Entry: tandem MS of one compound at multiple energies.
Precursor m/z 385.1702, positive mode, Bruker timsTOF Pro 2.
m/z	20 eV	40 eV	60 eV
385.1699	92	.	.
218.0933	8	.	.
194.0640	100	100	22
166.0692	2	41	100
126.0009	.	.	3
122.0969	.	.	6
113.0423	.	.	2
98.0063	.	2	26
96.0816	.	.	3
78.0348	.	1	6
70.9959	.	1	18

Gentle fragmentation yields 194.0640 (C10H12NOS+) as the main ion, while stronger fragmentation makes 166.0692 (C9H12NS+) the main ion.
1. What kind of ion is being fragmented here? [M+H]+
2. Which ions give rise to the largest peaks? 194.0640 C10H12NOS+, 166.0692 C9H12NS+, 98.0063 C4H4NS+
3. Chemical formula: C20H24N4O2S
4. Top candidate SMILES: Cc1nc(C2CCCC2)sc1C(=O)N1CCN(C(=O)c2ccccn2)CC1
5. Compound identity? 1-(2-cyclopentyl-4-methyl-1,3-thiazole-5-carbonyl)-4-(pyridine-2-carbonyl)piperazine
